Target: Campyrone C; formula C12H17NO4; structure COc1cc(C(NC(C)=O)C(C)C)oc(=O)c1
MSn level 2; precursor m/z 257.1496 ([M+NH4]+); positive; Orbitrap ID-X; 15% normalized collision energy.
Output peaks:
125.0237 : 30 = C6H5O3+
181.0861 : 57 = C10H13O3+
198.0764 : 119 = C9H12NO4+
198.1125 : 1000 = C10H16NO3+
240.1231 : 941 = C12H18NO4+
